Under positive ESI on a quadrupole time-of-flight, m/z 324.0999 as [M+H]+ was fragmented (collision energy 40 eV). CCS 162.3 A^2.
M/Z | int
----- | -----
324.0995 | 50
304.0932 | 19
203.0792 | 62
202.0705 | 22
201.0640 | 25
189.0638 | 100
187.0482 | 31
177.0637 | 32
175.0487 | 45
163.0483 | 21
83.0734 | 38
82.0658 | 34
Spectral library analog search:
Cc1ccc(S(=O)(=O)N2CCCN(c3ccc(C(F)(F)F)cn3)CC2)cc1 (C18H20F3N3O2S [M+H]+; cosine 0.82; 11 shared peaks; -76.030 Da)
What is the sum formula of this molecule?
C12H16F3N3O2S
Determine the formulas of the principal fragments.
203.0792 C9H10F3N2+; 189.0638 C8H8F3N2+; 175.0487 C7H6F3N2+
What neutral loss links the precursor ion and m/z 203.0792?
C3H7NO2S
Enter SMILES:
CS(=O)(=O)N1CCCN(c2ccc(C(F)(F)F)cn2)CC1
Annotated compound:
1-methanesulfonyl-4-[5-(trifluoromethyl)pyridin-2-yl]-1,4-diazepane
